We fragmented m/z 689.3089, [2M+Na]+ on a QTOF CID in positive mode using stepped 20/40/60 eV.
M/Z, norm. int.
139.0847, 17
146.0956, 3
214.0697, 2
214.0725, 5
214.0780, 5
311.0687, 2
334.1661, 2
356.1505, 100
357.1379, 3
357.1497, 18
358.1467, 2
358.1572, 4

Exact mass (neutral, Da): 333.1601. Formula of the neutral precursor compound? C16H20FN5O2. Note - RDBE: 9. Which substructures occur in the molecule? amide, urea, benzene ring, pyrazole, aryl fluoride. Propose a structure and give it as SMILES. CCCNC(=O)CNC(=O)Nc1cc(C)n(-c2cccc(F)c2)n1.
